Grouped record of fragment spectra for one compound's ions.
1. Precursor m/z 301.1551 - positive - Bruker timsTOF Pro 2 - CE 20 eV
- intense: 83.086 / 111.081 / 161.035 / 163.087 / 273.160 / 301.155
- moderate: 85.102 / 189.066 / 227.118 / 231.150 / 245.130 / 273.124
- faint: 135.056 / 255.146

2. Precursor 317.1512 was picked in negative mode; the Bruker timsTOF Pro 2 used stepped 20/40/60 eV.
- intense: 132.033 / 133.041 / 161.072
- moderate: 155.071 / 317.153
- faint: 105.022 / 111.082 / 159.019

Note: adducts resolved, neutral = 318.1584 from 301.1551 as [M+H-H2O]+; 318.1585 from 317.1512 as [M-H]-.
{"formula": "C17H22N2O4", "fragments": "from the [M-H]- precursor, 161.072 C9H9N2O-, 155.071 C8H11O3-, 133.041 C7H5N2O-, 132.033 C7H4N2O-, 111.082 C7H11O-", "smiles": "CCOc1ccc(C#N)cc1NC(=O)CC(CC)(CC)C(=O)O"}
